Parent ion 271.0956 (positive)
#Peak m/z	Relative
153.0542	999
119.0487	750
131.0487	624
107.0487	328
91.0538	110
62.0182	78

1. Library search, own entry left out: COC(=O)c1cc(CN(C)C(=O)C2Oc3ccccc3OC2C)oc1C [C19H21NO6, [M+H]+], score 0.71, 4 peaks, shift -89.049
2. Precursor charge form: [M+H-H2O]+
3. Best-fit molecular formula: C16H16O5
4. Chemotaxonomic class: Phenylpropanoids and polyketides > Linear 1,3-diarylpropanoids
5. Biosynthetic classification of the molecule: Shikimates and Phenylpropanoids / Flavonoids
6. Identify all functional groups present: ketone, phenol, methoxy, benzene ring
7. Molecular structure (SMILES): COc1cc(O)cc(O)c1CCC(=O)c1ccc(O)cc1
8. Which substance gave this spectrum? Loureirin D
9. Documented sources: Dracaena cochinchinensis
10. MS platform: Orbitrap ID-X
11. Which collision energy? NCE 45
